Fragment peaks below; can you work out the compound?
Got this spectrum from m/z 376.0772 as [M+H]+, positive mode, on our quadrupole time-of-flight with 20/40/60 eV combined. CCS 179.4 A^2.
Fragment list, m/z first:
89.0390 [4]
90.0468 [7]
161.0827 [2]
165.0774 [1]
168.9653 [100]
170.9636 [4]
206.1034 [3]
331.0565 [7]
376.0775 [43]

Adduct [M+H]+ -> M = 376.0772 - 1.0073 = 375.0699 Da
The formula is C16H18BrN5O (+1.2 ppm, RDBE 10).
Assign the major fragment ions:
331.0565 C15H16BrN4+, loss of formamide (or NH3 + CO) (CH3NO)
168.9653 C7H6Br+, loss of C9H13N5O
90.0468 C7H6+, loss of C9H13BrN5O
89.0390 C7H5+, loss of C9H14BrN5O
Answer: C16H18BrN5O, C1CN(Cc2ccc(Br)cc2)CCN1c1cncc(C(N)=O)n1
